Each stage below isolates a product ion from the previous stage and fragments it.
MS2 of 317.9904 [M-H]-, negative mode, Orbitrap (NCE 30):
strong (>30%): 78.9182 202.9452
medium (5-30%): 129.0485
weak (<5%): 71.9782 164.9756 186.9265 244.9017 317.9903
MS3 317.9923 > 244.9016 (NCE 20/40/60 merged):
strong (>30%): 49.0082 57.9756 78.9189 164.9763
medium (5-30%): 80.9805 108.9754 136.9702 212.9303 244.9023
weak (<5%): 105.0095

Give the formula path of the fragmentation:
C10H13BrN3O2S- -(C4H11N)-> C6H2BrN2O2S-
FORMULA	C10H14BrN3O2S
SMILES	CC(C)CNC(=S)NNC(=O)c1ccc(Br)o1
